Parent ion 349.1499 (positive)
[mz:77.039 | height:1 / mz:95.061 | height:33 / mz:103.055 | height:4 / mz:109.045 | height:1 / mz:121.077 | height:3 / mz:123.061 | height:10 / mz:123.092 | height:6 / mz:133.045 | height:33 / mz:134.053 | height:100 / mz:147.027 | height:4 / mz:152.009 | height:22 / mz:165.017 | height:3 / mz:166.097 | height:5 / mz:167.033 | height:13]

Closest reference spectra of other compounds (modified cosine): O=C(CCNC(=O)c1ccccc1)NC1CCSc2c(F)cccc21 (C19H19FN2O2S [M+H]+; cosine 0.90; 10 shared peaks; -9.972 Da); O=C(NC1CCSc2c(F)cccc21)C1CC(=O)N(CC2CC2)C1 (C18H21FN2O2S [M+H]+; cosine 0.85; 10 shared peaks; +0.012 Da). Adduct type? [M+H]+. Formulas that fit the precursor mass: C17H21FN4OS (+1.8 ppm), C12H16N10O3 (+5.6 ppm), C10H26FN4O4PS (+8.6 ppm), C19H24O4S (+8.9 ppm); 69 CHNOPSFCl formulas within 10 ppm. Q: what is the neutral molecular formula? C17H21FN4OS. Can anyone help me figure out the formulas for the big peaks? 167.033 C9H8FS+; 152.009 C8H5FS+; 134.053 C9H7F+; 133.045 C9H6F+; 95.061 C5H7N2+. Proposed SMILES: c1ccc2c(c1F)SCCC2NC(=O)NCCCc1cn[nH]c1C. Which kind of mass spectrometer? Bruker timsTOF Pro 2. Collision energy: 60 eV. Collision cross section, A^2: 170.2.
